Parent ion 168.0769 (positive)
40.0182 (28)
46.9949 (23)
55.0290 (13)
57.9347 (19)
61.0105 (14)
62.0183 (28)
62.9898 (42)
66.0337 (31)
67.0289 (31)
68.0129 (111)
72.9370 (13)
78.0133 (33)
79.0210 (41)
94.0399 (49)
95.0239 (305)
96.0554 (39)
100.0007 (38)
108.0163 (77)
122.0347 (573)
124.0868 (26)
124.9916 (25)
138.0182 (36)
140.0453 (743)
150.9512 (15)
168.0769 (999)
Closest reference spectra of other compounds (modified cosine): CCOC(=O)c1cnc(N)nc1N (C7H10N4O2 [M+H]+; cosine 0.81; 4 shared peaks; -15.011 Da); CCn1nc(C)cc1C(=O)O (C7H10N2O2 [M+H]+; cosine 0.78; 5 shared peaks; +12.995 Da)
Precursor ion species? [M+H]+
Molecular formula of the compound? C7H9N3O2
What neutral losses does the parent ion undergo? C2H4 (ethylene) to 140.0453
Structure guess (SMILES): O=C(O)c1cnn2c1NCCC2
Which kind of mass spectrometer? Orbitrap ID-X, MSn scans merged into one pseudo-MS2
CE: NCE 20/40/45/60 merged
